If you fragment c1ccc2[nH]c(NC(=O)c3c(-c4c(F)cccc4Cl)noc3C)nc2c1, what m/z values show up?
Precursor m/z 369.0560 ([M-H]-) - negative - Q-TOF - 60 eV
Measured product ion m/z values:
116.015 (25), 133.042 (17), 136.021 (18), 142.042 (76), 151.992 (100), 158.036 (39), 191.003 (17), 216.057 (62), 218.072 (12), 229.068 (16), 230.073 (87), 252.036 (17), 258.068 (56), 265.031 (74), 266.049 (49), 271.062 (11)
CCS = 184.9
